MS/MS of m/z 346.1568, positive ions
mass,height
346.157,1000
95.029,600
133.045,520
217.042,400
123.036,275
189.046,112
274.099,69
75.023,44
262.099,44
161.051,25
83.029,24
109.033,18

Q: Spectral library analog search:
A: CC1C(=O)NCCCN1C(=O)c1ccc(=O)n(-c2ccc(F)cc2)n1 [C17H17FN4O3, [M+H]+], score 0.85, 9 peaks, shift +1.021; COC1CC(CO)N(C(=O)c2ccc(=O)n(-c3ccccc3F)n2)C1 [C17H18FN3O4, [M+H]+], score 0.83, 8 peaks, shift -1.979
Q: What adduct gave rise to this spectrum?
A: [M+H]+
Q: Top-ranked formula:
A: C18H20FN3O3
Q: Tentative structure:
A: c1cc(F)ccc1-n1nc(C(=O)N(CC)CC2CCOC2)ccc1=O
Q: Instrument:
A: Bruker timsTOF Pro 2
Q: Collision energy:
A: 20/40/60 eV combined
Q: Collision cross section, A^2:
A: 182.8
